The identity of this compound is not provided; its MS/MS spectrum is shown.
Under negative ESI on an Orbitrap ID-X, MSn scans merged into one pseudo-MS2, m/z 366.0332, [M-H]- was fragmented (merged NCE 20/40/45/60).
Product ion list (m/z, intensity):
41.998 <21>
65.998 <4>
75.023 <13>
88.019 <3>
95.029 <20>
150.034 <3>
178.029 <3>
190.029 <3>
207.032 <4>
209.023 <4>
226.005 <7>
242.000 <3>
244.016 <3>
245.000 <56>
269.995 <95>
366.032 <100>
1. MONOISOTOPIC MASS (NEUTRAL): 367.0411
2. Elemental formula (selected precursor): C20H10ClFNO3-
3. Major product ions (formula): 269.995 C14H5ClNO3-; 226.005 C13H5ClNO-; 207.032 C13H5NO2-; 190.029 C13H4NO-; 178.029 C12H4NO-; 95.029 C6H4F-; 75.023 C6H3-; 41.998 CNO-
4. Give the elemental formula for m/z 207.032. C13H5NO2-
5. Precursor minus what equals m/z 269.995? C6H5F
6. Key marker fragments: 41.998 = cyanate
7. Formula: C20H11ClFNO3
8. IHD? 15
9. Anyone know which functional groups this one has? amide; benzene ring; aryl fluoride; aryl chloride
10. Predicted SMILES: O=C(Nc1ccc2c(=O)c3cccc(Cl)c3oc2c1)c1cccc(F)c1
